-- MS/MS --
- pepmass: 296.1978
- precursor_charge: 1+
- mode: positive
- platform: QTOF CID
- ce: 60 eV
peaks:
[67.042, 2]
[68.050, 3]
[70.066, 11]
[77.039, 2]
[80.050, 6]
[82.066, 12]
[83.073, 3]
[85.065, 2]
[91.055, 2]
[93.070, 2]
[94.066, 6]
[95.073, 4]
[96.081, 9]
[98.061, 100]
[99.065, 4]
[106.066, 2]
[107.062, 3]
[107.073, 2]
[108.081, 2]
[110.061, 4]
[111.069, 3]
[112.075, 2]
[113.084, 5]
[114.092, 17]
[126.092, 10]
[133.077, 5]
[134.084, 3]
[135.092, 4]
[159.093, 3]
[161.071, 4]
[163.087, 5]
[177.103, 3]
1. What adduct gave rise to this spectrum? [M+H]+
2. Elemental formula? C15H25N3O3
3. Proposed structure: COCC1(C(N)=O)CCCN1Cc1cc(C(C)(C)C)on1
4. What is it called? 1-[(5-tert-butyl-1,2-oxazol-3-yl)methyl]-2-(methoxymethyl)pyrrolidine-2-carboxamide
